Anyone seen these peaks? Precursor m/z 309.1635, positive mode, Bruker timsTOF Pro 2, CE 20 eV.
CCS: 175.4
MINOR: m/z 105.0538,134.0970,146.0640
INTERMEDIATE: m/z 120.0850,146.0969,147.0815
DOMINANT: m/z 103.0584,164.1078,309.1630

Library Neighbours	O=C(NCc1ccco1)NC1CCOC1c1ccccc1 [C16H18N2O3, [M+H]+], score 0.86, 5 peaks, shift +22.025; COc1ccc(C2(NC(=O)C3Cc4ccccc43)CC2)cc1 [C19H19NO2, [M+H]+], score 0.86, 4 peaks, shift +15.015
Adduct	[M+H]+
Neutral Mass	308.1558
Formula	C16H24N2O2S
Smiles	CCC(CSC)NC(=O)NC1CCOC1c1ccccc1
